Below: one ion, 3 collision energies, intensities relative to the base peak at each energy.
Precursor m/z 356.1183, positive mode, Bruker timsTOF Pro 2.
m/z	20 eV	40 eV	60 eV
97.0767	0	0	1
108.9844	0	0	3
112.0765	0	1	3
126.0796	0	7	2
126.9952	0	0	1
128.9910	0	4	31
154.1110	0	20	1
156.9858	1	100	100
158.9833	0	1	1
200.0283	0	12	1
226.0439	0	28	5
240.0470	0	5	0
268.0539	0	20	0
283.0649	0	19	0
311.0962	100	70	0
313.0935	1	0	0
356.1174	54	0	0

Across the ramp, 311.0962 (C15H17ClFN2O2+) is the base peak at the low end and 156.9858 (C7H3ClFO+) at the high end.
By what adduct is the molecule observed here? [M+H]+
Which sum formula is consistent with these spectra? C16H19ClFN3O3
Q: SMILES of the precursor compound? NC(=O)C1(N2CCN(C(=O)c3cccc(F)c3Cl)CC2)CCOC1
